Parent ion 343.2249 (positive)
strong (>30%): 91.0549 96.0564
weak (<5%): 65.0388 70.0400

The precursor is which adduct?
[M+H]+
Which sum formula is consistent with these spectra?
C18H26N6O
Any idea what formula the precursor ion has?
C18H27N6O+
Which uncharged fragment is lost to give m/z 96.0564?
C14H21N3O
In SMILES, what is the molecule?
CC(NC(=O)NCC1CCN(Cc2ccccc2)CC1)c1nc[nH]n1
Instrument:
Bruker timsTOF Pro 2
CE:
60 eV
CCS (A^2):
183.7
